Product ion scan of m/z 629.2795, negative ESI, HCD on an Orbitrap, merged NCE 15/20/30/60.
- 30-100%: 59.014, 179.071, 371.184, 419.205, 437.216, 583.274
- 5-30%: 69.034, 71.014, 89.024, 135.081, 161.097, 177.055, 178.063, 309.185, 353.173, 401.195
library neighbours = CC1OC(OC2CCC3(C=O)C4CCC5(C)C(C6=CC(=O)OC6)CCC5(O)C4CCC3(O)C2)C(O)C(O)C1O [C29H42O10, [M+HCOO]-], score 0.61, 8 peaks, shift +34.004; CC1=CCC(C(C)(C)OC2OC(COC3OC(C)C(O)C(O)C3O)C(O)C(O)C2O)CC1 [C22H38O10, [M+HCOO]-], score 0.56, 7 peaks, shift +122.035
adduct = [M+HCOO]-
formula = C29H44O12
fragments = 583.274 C29H43O12-; 437.216 C23H33O8-; 59.014 C2H3O2-
diagnostic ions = 59.014 = acetate or sugar cross-ring ion
class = Steroid lactones
np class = Terpenoids / Steroids
smiles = CC1OC(OC2CC(O)C3(CO)C4C(O)CC5(C)C(C6=CC(=O)OC6)CCC5(O)C4CCC3(O)C2)C(O)C(O)C1O
name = ouabain
